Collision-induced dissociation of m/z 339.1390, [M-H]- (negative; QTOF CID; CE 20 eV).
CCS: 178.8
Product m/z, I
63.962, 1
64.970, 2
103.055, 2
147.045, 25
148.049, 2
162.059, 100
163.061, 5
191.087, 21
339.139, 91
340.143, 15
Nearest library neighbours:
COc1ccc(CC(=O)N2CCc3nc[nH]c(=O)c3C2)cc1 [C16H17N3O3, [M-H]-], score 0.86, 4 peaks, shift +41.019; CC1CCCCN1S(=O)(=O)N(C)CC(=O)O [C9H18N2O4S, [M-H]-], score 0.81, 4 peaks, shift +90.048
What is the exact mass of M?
340.1457
Which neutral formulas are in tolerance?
C14H18F2N6O2 (+1.0 ppm), C16H24N2O4S (+1.8 ppm), C19H21ClN4 (+2.4 ppm), C16H27ClF2OS (+6.9 ppm); 58 CHNOPSFCl formulas within 10 ppm
Elemental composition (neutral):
C16H24N2O4S
For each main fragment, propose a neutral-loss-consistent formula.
162.059 C6H12NO2S-; 147.045 C9H7O2-
Rings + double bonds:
6
Present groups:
carboxylic acid, sulfonamide, benzene ring
Predicted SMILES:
CN(C(Cc1ccccc1)C(=O)O)S(=O)(=O)N1CCCCCC1
